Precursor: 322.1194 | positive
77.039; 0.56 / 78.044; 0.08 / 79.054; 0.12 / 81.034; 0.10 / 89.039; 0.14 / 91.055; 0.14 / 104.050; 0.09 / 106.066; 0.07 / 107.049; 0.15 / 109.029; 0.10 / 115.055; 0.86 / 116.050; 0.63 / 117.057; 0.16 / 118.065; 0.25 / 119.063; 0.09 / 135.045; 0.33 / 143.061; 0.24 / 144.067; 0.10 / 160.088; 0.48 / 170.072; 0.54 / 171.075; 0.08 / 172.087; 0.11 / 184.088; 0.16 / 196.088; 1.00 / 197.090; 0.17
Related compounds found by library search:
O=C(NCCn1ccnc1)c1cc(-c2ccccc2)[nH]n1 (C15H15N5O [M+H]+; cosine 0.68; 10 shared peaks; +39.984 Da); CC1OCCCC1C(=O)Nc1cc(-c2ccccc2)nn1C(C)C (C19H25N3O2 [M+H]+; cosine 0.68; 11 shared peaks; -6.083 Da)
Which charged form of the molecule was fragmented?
[M+H]+
Elemental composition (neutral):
C18H15N3O3
The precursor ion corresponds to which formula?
C18H16N3O3+
2D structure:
O=C(Nc1cc(-c2ccccc2)n[nH]1)C1COc2ccccc2O1
Which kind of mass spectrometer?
Bruker timsTOF Pro 2
Which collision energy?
60 eV
CCS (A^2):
179.3
